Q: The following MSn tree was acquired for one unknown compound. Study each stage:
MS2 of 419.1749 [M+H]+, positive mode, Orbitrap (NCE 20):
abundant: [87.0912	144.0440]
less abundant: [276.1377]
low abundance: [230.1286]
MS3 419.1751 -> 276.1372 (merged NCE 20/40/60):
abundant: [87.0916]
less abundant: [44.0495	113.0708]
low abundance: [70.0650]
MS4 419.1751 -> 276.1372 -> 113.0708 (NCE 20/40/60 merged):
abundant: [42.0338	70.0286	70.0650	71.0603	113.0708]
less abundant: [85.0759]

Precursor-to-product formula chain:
C20H27N4O4S+ -(C9H5NO)-> C11H22N3O3S+ -(C6H13NO2S)-> C5H9N2O+
Question: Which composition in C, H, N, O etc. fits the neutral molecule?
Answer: C20H26N4O4S
Question: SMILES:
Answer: COC(=O)C(CCSC)NC(=O)N1CCN(C(=O)c2c[nH]c3ccccc23)CC1
